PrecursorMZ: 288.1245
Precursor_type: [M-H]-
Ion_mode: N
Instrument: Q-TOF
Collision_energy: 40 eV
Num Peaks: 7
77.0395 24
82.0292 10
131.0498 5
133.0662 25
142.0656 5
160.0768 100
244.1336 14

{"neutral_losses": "CO2 (carbon dioxide) to 244.1336", "formula": "C16H19NO4", "smiles": "O=C(O)c1cccc(C(=O)N(CC2CCOC2)C2CC2)c1", "name": "3-{cyclopropyl[(oxolan-3-yl)methyl]carbamoyl}benzoic acid"}
